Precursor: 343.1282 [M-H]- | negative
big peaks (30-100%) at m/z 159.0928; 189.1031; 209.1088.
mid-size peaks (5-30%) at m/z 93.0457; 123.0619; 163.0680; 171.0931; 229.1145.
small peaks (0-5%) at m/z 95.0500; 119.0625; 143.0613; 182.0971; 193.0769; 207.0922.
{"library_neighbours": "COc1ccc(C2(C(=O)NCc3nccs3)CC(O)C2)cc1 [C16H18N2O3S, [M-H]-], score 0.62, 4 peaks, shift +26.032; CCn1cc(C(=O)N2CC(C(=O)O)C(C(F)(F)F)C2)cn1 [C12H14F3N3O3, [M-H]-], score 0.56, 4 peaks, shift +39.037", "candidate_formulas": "C16H19F3N2O3 (+2.0 ppm), C14H16N8O3 (+2.7 ppm), C12H26FN2O4PS (+5.8 ppm); 72 CHNOPSFCl formulas within 10 ppm", "formula": "C16H19F3N2O3", "rdbe": "7", "name": "2-[5-(trifluoromethyl)-9-oxa-2-azaspiro[5.5]undecan-2-yl]pyridine-3-carboxylic acid", "smiles": "O=C(O)c1cccnc1N1CCC(C(F)(F)F)C2(CCOCC2)C1", "instrument": "Bruker timsTOF Pro 2", "collision_energy": "40 eV", "ccs": "172.2"}
